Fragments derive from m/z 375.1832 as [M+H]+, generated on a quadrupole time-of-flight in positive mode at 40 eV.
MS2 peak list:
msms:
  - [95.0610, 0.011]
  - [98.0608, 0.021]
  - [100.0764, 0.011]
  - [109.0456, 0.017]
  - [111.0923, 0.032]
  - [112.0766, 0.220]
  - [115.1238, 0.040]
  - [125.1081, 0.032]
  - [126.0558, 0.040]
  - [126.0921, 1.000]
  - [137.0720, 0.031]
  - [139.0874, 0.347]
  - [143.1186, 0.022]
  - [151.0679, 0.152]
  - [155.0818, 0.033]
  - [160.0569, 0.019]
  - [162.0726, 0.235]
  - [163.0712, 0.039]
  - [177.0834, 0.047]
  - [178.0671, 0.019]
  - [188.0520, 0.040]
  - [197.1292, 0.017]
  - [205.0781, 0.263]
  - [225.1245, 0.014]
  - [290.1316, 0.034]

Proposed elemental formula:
C19H23FN4O3
Main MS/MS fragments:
205.0781 C11H10FN2O+; 126.0921 C7H12NO+; 112.0766 C6H10NO+
Structure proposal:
Cc1cc(-c2noc(CCC(=O)N3CCN(C)C(=O)C3(C)C)n2)ccc1F
